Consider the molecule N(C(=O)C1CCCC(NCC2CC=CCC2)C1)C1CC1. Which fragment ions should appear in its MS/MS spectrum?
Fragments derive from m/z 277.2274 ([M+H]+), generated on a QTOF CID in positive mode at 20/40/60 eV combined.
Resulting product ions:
1) 79.0544|93 C6H7+
2) 81.0700|259 C6H9+
3) 95.0857|149 C7H11+
4) 126.0917|137 C7H12NO+
5) 138.0919|252 C8H12NO+
6) 220.1702|185 C14H22NO+
7) 277.2277|1000 C17H29N2O+
CCS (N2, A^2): 171.3
